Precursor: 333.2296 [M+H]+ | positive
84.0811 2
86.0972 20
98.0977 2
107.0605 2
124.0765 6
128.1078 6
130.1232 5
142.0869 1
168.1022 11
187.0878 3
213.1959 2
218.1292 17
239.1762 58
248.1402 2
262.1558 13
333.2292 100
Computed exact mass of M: 332.2212. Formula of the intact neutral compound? C18H28N4O2. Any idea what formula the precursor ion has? C18H29N4O2+. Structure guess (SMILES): C1CC1N(C)CC(O)CN1CCCC(C(=O)Nc2ccccn2)C1. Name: 1-{3-[cyclopropyl(methyl)amino]-2-hydroxypropyl}-N-(pyridin-2-yl)piperidine-3-carboxamide. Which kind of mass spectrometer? Bruker timsTOF Pro 2. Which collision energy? 20 eV. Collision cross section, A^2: 183.4.
